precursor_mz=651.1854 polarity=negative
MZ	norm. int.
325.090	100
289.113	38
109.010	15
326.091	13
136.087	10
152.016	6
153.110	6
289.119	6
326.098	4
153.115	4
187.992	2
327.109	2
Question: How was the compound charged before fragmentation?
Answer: [2M-H]-
Question: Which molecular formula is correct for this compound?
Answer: C14H19ClN4OS
Question: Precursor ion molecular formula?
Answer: C28H37Cl2N8O2S2-
Question: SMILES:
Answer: Cc1nnc(C(NC(=O)CCc2ccc(Cl)s2)C(C)C)[nH]1
Question: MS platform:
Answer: Bruker timsTOF Pro 2
Question: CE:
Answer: 40 eV
Question: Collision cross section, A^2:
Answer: 249.5
